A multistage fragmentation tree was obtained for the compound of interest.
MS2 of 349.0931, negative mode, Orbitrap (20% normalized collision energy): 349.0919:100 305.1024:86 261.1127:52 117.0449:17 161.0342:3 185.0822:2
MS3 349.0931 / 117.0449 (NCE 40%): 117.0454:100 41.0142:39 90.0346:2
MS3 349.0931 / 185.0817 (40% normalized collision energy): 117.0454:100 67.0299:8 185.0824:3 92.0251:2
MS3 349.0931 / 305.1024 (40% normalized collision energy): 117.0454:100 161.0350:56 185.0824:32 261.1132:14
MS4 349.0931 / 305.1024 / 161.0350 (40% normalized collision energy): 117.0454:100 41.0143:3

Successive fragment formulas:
C18H13N4O4-, minus CO2 gives C17H13N4O2-
Adduct: [M-H]-
Formula: C18H14N4O4
Smiles: c1(Nc2ccnc(Nc3ccc(C(=O)O)cc3)n2)cccc(C(=O)O)c1
